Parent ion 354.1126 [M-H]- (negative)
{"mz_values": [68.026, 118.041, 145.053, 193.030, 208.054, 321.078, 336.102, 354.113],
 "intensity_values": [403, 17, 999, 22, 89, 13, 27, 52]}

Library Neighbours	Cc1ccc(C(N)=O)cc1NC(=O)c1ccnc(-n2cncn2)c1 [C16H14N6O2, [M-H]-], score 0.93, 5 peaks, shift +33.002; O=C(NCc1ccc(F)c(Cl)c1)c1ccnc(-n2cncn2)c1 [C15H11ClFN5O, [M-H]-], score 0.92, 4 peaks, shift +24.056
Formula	C18H18ClN5O
Fragments	208.054 C11H11ClNO-; 145.053 C7H5N4-; 68.026 C2H2N3-
Smiles	CCc1ccc(Cl)c(CC)c1NC(=O)c1ccnc(-n2cncn2)c1
Instrument	Bruker timsTOF Pro 2
Collision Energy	40 eV
Ccs	186.2
